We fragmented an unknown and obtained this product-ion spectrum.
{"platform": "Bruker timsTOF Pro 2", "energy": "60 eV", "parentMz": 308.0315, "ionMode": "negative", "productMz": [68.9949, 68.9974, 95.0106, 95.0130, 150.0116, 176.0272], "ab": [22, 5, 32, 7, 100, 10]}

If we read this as [M-H]-, the neutral should be 308.0315 + 1.0073 = 309.0388 Da.
Entry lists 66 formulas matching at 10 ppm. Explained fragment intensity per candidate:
C11H3F4N7 +0.6 ppm, 100%
C7H8F5N3O5 +1.2 ppm, 100%
C12H11ClF3NO3 +2.7 ppm, 100%
C8H4F5N7O -3.1 ppm, 100%
Explained-intensity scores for C12H11ClF3NO3 and C11H3F4N7 are indistinguishable; the molecular formula is C12H11ClF3NO3 (+2.7 ppm, RDBE 6).
Major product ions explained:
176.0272 C10H7ClN-, loss of C2H3F3O3
150.0116 C8H5ClN-, loss of C4H5F3O3
95.0106 C3H2F3-, loss of C9H8ClNO3
68.9974 C3HO2-, loss of C9H9ClF3NO
68.9949 CF3-, loss of C11H10ClNO3
The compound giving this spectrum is 3-[(3-chloro-4-methylphenyl)formamido]-4,4,4-trifluorobutanoic acid, C12H11ClF3NO3, SMILES Cc1ccc(C(=O)NC(CC(=O)O)C(F)(F)F)cc1Cl.
